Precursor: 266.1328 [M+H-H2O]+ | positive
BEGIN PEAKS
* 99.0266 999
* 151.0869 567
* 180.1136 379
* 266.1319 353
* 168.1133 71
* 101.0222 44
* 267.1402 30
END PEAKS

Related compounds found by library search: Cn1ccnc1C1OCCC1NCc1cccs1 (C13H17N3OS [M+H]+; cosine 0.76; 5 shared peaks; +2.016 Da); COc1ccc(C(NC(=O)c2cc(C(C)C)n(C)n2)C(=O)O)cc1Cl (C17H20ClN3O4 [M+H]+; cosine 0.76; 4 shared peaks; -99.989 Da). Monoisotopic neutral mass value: 283.1354. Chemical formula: C13H21N3O2S. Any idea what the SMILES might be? CC(C)Cc1cc(C(=O)NCC2(O)CCSC2)[nH]n1. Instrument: Bruker timsTOF Pro 2. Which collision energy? 20 eV. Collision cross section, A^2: 166.8.
